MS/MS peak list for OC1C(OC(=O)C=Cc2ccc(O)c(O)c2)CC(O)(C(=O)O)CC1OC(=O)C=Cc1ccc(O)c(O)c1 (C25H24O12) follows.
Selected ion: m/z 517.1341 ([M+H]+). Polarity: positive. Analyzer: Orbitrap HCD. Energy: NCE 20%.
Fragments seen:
High [above 30% of base peak]:
163.039 [C9H7O3+]
Mid [5-30%]:
499.123 [C25H23O11+], 319.081 [C16H15O7+]
